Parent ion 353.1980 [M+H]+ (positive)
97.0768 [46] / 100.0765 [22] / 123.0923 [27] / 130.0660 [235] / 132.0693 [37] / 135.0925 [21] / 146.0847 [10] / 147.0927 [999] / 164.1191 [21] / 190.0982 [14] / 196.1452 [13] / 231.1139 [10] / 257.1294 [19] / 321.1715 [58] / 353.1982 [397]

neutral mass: 352.1899
formula: C20H24N4O2
diagnostic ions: 130.0660 = indolylmethyl (quinolinium)
smiles: COC1CC(c2nc(C)c(C)[nH]2)N(C(=O)Cc2c[nH]c3ccccc23)C1
instrument: Bruker timsTOF Pro 2
collision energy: stepped 20/40/60 eV
ccs: 184.0
